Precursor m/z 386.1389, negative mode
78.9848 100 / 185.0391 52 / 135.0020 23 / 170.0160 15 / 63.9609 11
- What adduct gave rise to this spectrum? [M+HCOO]-
- Uncharged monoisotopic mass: 341.1409
- What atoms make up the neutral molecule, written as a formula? C15H23N3O4S
- Top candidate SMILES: COCC1(CNC(=O)NCc2ncccc2S(C)(=O)=O)CCC1
- Name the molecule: 1-[(3-methanesulfonylpyridin-2-yl)methyl]-3-{[1-(methoxymethyl)cyclobutyl]methyl}urea
- Instrument: Bruker timsTOF Pro 2
- Energy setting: 40 eV
- CCS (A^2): 199.8
